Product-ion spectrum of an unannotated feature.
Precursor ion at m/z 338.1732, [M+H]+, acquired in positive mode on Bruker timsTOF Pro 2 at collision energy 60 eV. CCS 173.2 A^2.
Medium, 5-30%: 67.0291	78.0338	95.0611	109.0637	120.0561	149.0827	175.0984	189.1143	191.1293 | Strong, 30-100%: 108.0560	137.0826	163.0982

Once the [M+H]+ adduct is accounted for, M = 338.1732 - 1.0073 = 337.1659 Da.
37 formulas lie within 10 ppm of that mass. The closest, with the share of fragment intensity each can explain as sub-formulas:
C14H20FN7O2 -1.0 ppm, 100%
C17H19N7O +2.4 ppm, 100%
C15H24N5O2P -2.5 ppm, 100%
Fragment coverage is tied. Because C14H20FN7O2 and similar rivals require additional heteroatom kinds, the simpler C17H19N7O is chosen (+2.4 ppm; RDBE 12).
How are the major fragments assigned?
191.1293 C10H15N4+, loss of C7H5N3O
163.0982 C8H11N4+, loss of C9H9N3O
149.0827 C7H9N4+, loss of C10H11N3O
137.0826 C6H9N4+, loss of C11H11N3O
120.0561 C6H6N3+, loss of C11H14N4O
108.0560 C5H6N3+, loss of C12H14N4O
67.0291 C3H3N2+, loss of C14H17N5O
Each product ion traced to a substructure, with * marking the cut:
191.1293 *C1CCN(c2cc(C)nc(N)n2)CC1
108.0560 *c1cc(C)nc(N)n1
Formula C17H19N7O - structure Cc1cc(N2CCC(c3nc(-c4ccccn4)no3)CC2)nc(N)n1.
